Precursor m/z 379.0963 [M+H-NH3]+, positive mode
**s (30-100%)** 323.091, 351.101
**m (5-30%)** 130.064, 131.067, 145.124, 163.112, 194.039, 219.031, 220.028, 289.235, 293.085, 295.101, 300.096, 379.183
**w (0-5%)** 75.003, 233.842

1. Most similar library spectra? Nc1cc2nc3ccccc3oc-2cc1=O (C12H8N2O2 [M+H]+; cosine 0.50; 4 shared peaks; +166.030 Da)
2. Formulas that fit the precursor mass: C14H23Cl2F4N3O (+0.4 ppm), C20H18ClN5O2 (+1.7 ppm), C14H19F6NO5 (-3.0 ppm); 149 CHNOPSFCl formulas within 10 ppm
3. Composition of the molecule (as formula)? C20H18ClN5O2
4. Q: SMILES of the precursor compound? c1ccc(Cl)c(-n2nnc(C(=O)N3Cc4ccccc4CC3C(N)=O)c2C)c1
5. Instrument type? Bruker timsTOF Pro 2
6. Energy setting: 20 eV
7. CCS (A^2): 191.2
